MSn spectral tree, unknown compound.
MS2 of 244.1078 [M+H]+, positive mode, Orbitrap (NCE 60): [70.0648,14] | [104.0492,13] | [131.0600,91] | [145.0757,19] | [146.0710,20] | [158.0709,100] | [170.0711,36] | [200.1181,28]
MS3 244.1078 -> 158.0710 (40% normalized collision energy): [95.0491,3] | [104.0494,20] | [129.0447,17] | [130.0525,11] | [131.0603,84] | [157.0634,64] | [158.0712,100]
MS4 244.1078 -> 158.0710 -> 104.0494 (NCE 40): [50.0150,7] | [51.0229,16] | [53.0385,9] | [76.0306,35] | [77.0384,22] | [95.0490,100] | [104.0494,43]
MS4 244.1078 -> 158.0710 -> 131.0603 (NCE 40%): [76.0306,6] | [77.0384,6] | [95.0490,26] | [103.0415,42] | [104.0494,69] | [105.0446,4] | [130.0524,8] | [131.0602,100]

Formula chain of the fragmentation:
C13H14N3O2+ -(C4H6O2)-> C9H8N3+ -(C2H2N2)-> C7H6N+
C13H14N3O2+ -(C4H6O2)-> C9H8N3+ -(CHN)-> C8H7N2+
1. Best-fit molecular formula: C13H13N3O2
2. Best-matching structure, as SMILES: c12ccccc1ncnc2N1CCCC1C(=O)O
